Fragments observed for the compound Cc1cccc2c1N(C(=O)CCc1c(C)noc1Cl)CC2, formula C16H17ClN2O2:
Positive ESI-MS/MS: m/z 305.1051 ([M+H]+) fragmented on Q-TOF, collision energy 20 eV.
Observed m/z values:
305.105 999 C16H18ClN2O2+
269.129 710 C16H17N2O2+
241.134 185 C15H17N2O+
227.118 204 C14H15N2O+
186.092 124 C12H12NO+
158.097 199 C11H12N+
136.040 133 C7H6NO2+
134.097 542 C9H12N+
